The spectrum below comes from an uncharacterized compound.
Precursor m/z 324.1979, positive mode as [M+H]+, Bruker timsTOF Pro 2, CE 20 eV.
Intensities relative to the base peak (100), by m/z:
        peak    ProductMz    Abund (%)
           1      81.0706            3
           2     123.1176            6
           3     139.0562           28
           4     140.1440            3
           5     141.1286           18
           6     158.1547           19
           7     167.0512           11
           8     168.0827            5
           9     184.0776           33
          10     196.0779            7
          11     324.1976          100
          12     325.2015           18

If [M+H]+ is correct, the neutral compound is 324.1979 - 1.0073 = 323.1906 Da.
Formula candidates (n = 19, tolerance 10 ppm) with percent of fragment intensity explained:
C11H26FN7OS +0.8 ppm, 66%
C18H26FNO3 +2.9 ppm, 88%
C14H25N7S +4.4 ppm, 42%
C13H27ClFN5O +5.6 ppm, 66%
C21H25NO2 +6.5 ppm, 63%
Most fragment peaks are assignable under C18H26FNO3, so it is kept (+2.9 ppm, RDBE 6).
Interpreting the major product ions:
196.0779 C10H11FNO2+, loss of C8H16O
184.0776 C9H11FNO2+, loss of C9H16O
167.0512 C9H8FO2+, loss of C9H19NO
158.1547 C9H20NO+, loss of C9H7FO2
141.1286 C9H17O+, loss of C9H10FNO2
139.0562 C8H8FO+, loss of C10H19NO2
123.1176 C9H15+, loss of C9H12FNO3
Likely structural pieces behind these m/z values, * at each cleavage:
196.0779 *CNC(=O)Cc1cc(F)ccc1OC
184.0776 *NC(=O)Cc1cc(F)ccc1OC
167.0512 *C(=O)Cc1cc(F)ccc1OC
158.1547 *NCC1CCCOC1C(C)C
Record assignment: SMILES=CC(C)C1OCCCC1CNC(=O)Cc1cc(F)ccc1OC; formula=C18H26FNO3
